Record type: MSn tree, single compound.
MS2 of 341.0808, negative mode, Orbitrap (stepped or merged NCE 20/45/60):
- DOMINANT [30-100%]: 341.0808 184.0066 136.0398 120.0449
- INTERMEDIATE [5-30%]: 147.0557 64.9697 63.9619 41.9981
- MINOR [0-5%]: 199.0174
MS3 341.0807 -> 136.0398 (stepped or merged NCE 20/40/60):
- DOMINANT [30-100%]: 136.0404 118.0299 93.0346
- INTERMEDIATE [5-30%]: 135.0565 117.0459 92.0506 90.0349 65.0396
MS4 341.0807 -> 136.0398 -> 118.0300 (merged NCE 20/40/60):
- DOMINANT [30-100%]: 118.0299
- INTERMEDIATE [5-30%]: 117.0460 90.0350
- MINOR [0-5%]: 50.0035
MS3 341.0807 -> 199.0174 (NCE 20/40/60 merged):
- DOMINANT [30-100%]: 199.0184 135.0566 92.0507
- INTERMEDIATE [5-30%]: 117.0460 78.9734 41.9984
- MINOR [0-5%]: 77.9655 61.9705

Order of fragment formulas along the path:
C14H17N2O6S- -(C7H10O3)-> C7H7N2O3S-
So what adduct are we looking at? [M-H]-. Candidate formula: C14H18N2O6S. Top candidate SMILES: COC1(C(=O)O)CCN(S(=O)(=O)c2ccc(C(N)=O)cc2)CC1.
